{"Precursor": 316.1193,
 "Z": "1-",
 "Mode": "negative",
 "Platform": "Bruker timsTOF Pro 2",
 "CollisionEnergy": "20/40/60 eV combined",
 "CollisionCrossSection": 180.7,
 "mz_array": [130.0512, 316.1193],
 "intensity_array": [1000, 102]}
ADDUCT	[M-H]-
NEUTRAL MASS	317.1263
FORMULA	C17H19NO5
PRECURSOR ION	C17H18NO5-
SMILES	Cc1ccc2c(CC(=O)N3CCOC(C(=O)O)C3)coc2c1C
